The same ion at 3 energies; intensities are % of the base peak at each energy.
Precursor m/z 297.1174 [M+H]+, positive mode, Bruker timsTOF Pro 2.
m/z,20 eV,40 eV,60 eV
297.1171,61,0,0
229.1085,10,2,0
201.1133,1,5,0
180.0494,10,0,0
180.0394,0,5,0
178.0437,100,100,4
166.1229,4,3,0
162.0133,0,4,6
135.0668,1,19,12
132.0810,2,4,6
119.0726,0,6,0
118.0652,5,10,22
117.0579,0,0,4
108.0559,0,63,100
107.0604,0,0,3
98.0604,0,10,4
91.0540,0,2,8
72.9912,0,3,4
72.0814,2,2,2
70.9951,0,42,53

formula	C16H16N4S
smiles	Cn1cc(-c2nc(CN3CCc4ccccc43)cs2)cn1
